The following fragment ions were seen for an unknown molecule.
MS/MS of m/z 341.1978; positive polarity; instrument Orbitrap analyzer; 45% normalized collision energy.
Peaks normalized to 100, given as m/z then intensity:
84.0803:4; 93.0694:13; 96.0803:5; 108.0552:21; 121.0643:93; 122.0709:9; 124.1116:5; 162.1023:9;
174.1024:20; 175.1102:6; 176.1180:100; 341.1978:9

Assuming [M+H]+, subtracting the adduct gives 341.1978 - 1.0073 = 340.1905 Da for the neutral.
Accurate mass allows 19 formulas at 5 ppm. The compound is C19H24N4O2 (+1.8 ppm, 10 rings plus double bonds).
Peak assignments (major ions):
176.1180 C10H14N3+, loss of C9H11NO2
175.1102 C10H13N3+, loss of C9H12NO2
174.1024 C10H12N3+, loss of C9H13NO2
162.1023 C9H12N3+, loss of C10H13NO2
124.1116 C8H14N+, loss of C11H11N3O2
122.0709 C6H8N3+, loss of C13H17NO2
121.0643 C8H9O+, loss of C11H16N4O
108.0552 C5H6N3+, loss of C14H19NO2
93.0694 C7H9+, loss of C12H16N4O2
The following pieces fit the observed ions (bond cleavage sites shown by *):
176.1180 *CC1CCN(c2cnccn2)CC1
175.1102 *CC1CCN(c2cnccn2)CC1
174.1024 *CC1CCN(c2cnccn2)CC1
162.1023 *C1CCN(c2cnccn2)CC1
This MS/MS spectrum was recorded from C1CN(c2cnccn2)CCC1CNC(=O)C(C)Oc1ccccc1, which has the formula C19H24N4O2.
